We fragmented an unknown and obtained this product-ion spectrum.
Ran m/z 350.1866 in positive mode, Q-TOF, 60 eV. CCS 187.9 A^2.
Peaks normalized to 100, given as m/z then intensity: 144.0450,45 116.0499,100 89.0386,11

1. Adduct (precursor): [M+H]+
2. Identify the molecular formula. C21H23N3O2
3. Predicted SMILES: COc1cccc(N2CCC(CNC(=O)c3ccc4cc[nH]c4c3)C2)c1
